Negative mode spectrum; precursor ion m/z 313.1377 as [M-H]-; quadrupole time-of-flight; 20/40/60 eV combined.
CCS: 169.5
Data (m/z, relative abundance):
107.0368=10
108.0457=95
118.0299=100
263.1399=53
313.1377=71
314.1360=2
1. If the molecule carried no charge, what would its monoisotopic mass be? 314.1442
2. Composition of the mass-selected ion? C15H19F2N2O3-
3. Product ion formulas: 263.1399 C14H19N2O3-, 118.0299 C7H4NO-, 108.0457 C6H6NO-, 107.0368 C6H5NO-
4. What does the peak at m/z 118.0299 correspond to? C7H4NO-
5. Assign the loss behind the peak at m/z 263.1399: CF2
6. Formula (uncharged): C15H20F2N2O3
7. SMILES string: CC1CN(C(C)C(=O)Nc2ccccc2OC(F)F)CC1O
